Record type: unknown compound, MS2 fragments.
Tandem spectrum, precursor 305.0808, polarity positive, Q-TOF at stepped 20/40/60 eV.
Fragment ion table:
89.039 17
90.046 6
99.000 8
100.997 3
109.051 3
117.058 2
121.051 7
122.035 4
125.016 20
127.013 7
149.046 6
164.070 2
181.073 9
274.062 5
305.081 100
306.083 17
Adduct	[M+H]+
Formula	C14H13ClN4O2
Smiles	COCc1cc(Oc2cc(Cl)ccc2C)n2ncnc2n1
Name	7-(5-chloro-2-methylphenoxy)-5-(methoxymethyl)-[1,2,4]triazolo[1,5-a]pyrimidine
